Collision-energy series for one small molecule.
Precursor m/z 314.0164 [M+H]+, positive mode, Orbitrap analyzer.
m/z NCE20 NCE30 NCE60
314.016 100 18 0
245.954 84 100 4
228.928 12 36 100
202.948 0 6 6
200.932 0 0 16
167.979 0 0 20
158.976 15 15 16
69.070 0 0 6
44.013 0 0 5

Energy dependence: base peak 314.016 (C14H14Cl2NOS+) at low CE -> 228.928 (C9H3Cl2OS+) at high CE.
Top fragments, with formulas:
245.954 C9H6Cl2NOS+, 228.928 C9H3Cl2OS+, 200.932 C8H3Cl2S+, 167.979 C8H5ClS+
Candidate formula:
C14H13Cl2NOS
Compound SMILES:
C1CCC(NC(=O)c2sc3cc(Cl)ccc3c2Cl)C1
What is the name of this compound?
3,6-dichloro-N-cyclopentyl-1-benzothiophene-2-carboxamide
